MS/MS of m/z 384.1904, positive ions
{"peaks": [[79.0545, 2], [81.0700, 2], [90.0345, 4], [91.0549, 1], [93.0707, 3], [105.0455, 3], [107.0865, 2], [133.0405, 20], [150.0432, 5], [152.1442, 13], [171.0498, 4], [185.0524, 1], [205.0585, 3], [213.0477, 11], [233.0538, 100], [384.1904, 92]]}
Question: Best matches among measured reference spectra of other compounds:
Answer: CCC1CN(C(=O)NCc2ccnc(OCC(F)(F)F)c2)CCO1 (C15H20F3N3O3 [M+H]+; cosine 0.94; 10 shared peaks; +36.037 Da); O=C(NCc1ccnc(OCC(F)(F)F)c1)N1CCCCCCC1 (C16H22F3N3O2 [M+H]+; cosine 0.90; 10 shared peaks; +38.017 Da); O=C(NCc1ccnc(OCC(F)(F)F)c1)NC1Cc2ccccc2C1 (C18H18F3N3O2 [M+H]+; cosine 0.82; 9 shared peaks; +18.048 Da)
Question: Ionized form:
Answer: [M+H]+
Question: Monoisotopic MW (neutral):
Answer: 383.1821
Question: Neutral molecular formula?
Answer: C19H24F3N3O2
Question: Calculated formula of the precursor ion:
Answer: C19H25F3N3O2+
Question: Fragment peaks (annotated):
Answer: 233.0538 C9H8F3N2O2+; 213.0477 C9H7F2N2O2+; 152.1442 C10H18N+; 150.0432 C7H6N2O2+
Question: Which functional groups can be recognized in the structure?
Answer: urea; pyridine; piperidine; trifluoromethyl
Question: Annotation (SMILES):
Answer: O=C(NCc1ccnc(OCC(F)(F)F)c1)N1CCCC2(CC=CCC2)C1
Question: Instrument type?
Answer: Bruker timsTOF Pro 2
Question: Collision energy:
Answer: 20/40/60 eV combined
Question: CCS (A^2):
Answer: 191.8
